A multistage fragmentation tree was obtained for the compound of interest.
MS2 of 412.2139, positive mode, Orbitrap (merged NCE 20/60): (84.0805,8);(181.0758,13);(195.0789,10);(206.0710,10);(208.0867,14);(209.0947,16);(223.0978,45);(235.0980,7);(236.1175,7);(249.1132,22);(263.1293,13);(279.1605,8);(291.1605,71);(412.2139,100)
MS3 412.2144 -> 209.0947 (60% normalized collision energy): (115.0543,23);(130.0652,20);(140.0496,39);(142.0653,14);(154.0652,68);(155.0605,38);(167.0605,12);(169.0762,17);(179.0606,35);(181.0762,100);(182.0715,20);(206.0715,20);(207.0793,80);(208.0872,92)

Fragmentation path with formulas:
C25H26N5O+ -(C12H15N2O)-> C13H11N3+
The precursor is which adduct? [M+H]+
Which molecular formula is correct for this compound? C25H25N5O
What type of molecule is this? Substituted pyrroles
Suggested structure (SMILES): O=C(Cn1cc(-c2ccccc2)c2ncnc(N3CCCCC3)c21)Nc1ccccc1
Name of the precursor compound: N-PHENYL-2-[7-PHENYL-4-(PIPERIDIN-1-YL)-5H-PYRROLO[3,2-D]PYRIMIDIN-5-YL]ACETAMIDE
